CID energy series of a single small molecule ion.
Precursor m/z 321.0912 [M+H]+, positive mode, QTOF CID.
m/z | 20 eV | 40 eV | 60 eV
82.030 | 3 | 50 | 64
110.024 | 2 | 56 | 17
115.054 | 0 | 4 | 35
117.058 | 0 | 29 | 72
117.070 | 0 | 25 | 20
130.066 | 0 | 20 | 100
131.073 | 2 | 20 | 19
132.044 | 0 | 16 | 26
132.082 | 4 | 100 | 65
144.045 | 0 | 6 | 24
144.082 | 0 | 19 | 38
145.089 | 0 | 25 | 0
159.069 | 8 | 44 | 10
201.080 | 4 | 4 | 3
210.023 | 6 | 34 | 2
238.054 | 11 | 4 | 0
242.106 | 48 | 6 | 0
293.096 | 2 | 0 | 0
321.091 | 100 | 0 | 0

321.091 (C15H17N2O4S+) dominates at low energy and 130.066 (C9H8N+) at high energy.
FRAGMENTS: 242.106 C14H14N2O2+, 238.054 C11H12NO3S+, 210.023 C9H8NO3S+, 159.069 C10H9NO+, 144.082 C10H10N+, 132.082 C9H10N+, 131.073 C9H9N+, 130.066 C9H8N+
FORMULA: C15H16N2O4S
SMILES: Cc1cc(C(=O)N2CCCc3cc(S(C)(=O)=O)ccc32)on1
